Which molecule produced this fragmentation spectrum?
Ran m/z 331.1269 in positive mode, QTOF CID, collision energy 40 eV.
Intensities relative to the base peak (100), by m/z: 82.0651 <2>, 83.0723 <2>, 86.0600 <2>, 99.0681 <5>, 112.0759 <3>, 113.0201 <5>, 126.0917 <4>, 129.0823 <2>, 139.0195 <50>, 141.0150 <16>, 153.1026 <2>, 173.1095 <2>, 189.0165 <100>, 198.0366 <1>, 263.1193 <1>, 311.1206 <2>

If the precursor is [M+H]+, then M = 331.1269 - 1.0073 = 330.1196 Da.
Within 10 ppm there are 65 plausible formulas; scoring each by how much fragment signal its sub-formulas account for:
C15H17F3N2O3 +1.5 ppm, 100%
C18H19FN2OS -1.8 ppm, 100%
C13H14N8O3 +2.2 ppm, 97%
C11H16F2N8S +2.9 ppm, 92%
C18H16F2N2O2 +5.0 ppm, 100%
The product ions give C15H17F3N2O3 and C18H16F2N2O2 the same support; formula: C15H17F3N2O3 (+1.5 ppm, RDBE 7).
Proposed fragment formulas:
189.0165 C8H4F3O2+, loss of C7H14N2O
141.0150 C7H3F2O+, loss of C8H15FN2O2
139.0195 C7H4FO2+, loss of C8H14F2N2O
126.0917 C7H12NO+, loss of C8H6F3NO2
113.0201 C6H3F2+, loss of C9H15FN2O3
112.0759 C6H10NO+, loss of C9H8F3NO2
99.0681 C5H9NO+, loss of C10H9F3NO2
Candidate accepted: CN1CCOC2CN(C(=O)c3ccc(F)cc3OC(F)F)CC21, C15H17F3N2O3.
